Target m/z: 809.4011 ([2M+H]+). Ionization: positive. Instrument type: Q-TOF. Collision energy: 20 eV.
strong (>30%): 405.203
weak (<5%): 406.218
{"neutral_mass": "404.1961", "formula": "C22H24N6O2", "fragments": "405.203 C22H25N6O2+"}
